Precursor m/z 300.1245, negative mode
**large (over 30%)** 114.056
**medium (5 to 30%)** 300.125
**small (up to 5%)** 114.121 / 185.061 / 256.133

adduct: [M-H]-
candidate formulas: C17H19NO4 (+1.2 ppm), C10H25ClN3O3P (-1.4 ppm), C12H22F3NO2S (-1.9 ppm), C11H25Cl2N3O2 (-2.0 ppm), C14H23NO4S (-10.0 ppm); 32 CHNOPSFCl formulas within 10 ppm
formula: C17H19NO4
fragments: 114.056 C5H8NO2-
smiles: CCc1oc2ccccc2c1CC(=O)N1CCCC1C(=O)O
instrument: Bruker timsTOF Pro 2
collision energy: 20 eV
ccs: 174.4
